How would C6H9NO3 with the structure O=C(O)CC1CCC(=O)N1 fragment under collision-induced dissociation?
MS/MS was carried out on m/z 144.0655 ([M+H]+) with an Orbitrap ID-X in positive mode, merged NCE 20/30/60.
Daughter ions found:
Tall, above 30% of base peak: 84.0445 [C4H6NO+] | Medium, 5-30%: 41.0385 [C3H5+],56.0492 [C3H6N+],144.0661 [C6H10NO3+] | Short, below 5%: 44.0129 [CH2NO+]
